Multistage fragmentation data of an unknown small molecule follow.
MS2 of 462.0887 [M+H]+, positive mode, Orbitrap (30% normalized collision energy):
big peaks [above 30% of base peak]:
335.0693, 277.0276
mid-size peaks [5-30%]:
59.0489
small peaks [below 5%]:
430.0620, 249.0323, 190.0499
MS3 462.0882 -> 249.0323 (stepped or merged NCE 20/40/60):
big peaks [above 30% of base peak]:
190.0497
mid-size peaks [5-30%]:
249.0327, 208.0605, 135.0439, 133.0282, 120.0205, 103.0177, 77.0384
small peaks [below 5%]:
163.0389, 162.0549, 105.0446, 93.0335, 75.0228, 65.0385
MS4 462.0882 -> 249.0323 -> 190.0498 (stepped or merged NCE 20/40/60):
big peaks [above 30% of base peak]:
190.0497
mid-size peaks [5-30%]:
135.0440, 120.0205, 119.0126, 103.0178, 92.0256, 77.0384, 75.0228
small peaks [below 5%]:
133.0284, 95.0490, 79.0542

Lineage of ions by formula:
C21H21ClN3O5S+ -(C10H12ClNO2)-> C11H9N2O3S+ -(CHNS)-> C10H8NO3+
{"formula": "C21H20ClN3O5S", "smiles": "COCCn1c(SCC(=O)Nc2ccccc2Cl)nc2cc(C(=O)OC)ccc2c1=O"}
